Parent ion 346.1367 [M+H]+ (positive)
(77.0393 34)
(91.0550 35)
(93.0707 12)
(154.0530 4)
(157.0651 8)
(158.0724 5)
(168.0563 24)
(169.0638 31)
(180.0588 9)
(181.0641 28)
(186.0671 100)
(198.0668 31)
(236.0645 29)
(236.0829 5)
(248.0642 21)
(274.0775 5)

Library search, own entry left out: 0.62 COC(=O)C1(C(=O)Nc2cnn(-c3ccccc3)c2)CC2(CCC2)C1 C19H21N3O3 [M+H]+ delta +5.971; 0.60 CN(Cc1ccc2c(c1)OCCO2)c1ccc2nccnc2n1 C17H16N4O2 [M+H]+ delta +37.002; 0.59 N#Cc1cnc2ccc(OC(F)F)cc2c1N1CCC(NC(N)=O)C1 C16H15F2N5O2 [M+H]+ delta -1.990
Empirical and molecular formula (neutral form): C18H17F2N3O2
Fragmentation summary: 248.0642 C12H8F2N3O+; 236.0645 C11H8F2N3O+; 154.0530 C10H6N2+
Annotation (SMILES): N#Cc1cnc2ccc(OC(F)F)cc2c1NCC1CC2CCC1O2
Instrument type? Bruker timsTOF Pro 2
Collision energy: 60 eV
CCS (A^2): 177.2
